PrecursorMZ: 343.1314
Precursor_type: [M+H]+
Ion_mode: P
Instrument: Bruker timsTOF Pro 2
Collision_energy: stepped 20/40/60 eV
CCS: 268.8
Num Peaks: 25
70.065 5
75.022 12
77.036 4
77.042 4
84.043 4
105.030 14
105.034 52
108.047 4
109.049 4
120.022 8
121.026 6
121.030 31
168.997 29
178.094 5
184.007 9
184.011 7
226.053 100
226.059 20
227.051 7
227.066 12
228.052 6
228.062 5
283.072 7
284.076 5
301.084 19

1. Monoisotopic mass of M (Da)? 342.1249
2. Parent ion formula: C15H23N2O5S+
3. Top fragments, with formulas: 226.053 C10H12NO3S+, 168.997 C7H5O3S+, 105.034 C7H5O+
4. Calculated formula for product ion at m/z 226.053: C10H12NO3S+
5. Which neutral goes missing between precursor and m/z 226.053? C5H11NO2
6. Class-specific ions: 105.034 = benzoyl
7. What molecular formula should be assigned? C15H22N2O5S
8. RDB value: 6
9. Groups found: ester; amide; sulfonamide; benzene ring
10. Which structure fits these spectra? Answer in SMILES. CC(C)NS(=O)(=O)c1cccc(C(=O)NCC(=O)OC(C)C)c1
